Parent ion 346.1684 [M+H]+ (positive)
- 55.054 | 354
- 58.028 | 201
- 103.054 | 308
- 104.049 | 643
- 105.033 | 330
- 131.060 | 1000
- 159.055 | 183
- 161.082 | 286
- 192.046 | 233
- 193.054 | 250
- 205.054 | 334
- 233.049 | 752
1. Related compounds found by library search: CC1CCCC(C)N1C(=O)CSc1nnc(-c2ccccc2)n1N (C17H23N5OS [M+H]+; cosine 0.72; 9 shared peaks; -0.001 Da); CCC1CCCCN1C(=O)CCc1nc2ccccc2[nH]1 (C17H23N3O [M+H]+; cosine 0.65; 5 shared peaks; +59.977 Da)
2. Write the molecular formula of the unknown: C17H23N5OS
3. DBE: 9
4. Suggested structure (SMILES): CC1CCCCC1NC(=O)CSc1nnc(-c2ccccc2)n1N
5. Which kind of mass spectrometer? Orbitrap ID-X
6. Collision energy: NCE 60%
